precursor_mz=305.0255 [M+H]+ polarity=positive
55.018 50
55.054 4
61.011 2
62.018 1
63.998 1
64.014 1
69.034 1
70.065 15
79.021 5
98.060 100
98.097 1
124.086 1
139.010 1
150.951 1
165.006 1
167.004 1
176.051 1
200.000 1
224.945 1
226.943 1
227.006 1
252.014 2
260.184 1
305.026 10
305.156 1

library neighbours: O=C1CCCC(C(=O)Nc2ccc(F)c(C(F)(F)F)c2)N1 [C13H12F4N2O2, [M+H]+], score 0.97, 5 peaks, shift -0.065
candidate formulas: C12H11Cl2FN2O2 (+0.2 ppm), C13H8F4O2S (+0.4 ppm), C13H15Cl2O2P (-1.5 ppm), C16H10F2S2 (-3.2 ppm), C9H10FN4O3PS (-4.3 ppm); 40 CHNOPSFCl formulas within 5 ppm
formula: C12H11Cl2FN2O2
rdbe: 7
smiles: O=C1CCCC(C(=O)Nc2cc(Cl)c(F)c(Cl)c2)N1
instrument: Orbitrap ID-X, MSn scans merged into one pseudo-MS2
collision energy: merged NCE 20/30/40/60
